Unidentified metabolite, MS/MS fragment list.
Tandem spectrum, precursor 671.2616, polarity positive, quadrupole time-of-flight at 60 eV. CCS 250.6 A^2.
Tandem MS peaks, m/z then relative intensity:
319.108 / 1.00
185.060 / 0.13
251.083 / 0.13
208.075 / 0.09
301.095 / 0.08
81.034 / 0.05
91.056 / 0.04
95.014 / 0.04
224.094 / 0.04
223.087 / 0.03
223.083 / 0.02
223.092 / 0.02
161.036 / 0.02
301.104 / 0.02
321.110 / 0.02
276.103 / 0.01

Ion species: [2M+H]+
Theoretical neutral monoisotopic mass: 335.1270
Fragment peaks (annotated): 319.108 C19H15N2O3+; 301.095 C19H13N2O2+; 251.083 C15H11N2O2+; 208.075 C14H10NO+; 91.056 C7H7+
Formula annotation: C19H17N3O3
Identify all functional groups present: amide; primary amine; benzene ring; furan
Proposed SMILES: NCc1cccc(C(=O)Nc2ccc(NC(=O)c3ccco3)cc2)c1
